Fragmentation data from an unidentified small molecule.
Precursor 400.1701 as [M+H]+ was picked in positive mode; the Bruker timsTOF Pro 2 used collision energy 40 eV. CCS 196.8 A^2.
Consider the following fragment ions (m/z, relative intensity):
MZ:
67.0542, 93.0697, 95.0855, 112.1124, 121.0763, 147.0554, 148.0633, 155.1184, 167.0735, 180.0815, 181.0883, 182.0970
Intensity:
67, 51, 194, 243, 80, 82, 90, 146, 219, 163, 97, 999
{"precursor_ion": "C21H26N3O3S+", "formula": "C21H25N3O3S", "smiles": "O=C(NCc1ccccc1NS(=O)(=O)c1ccccc1)N1CC(CC2CC2)C1"}
